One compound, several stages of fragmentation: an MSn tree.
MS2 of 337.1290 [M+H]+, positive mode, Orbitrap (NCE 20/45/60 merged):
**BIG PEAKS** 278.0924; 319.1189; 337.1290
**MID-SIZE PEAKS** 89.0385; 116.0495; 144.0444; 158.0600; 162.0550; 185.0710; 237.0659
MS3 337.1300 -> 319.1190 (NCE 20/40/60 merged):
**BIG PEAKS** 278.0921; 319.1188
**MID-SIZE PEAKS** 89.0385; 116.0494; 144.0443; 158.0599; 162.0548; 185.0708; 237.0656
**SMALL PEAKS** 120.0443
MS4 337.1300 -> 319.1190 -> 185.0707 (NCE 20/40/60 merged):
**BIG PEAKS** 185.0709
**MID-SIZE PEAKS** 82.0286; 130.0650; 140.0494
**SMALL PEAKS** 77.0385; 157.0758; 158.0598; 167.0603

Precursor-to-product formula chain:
C18H17N4O3+ -(H2O)-> C18H15N4O2+ -(C7H6N2O)-> C11H9N2O+
1. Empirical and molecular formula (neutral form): C18H16N4O3
2. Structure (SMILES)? Cc1cc(Nc2ccccc2C(=O)O)nc(Nc2cccc(O)c2)n1
